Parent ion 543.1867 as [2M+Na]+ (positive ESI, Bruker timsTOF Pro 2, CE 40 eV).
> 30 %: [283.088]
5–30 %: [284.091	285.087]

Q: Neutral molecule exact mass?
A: 260.0983
Q: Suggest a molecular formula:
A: C14H16N2OS
Q: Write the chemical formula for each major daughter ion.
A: 283.088 C14H16N2NaOS+
Q: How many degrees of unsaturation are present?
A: 8
